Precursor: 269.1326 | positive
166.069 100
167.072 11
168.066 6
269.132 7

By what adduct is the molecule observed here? [M+H]+. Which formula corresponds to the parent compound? C13H20N2O2S. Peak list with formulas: 166.069 C9H12NS+. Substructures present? amide; thiazole. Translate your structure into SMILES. CCOCC(=O)NC1(c2nc(C)cs2)CCCC1. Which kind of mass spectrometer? Bruker timsTOF Pro 2. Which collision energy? 20 eV. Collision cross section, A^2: 160.0.
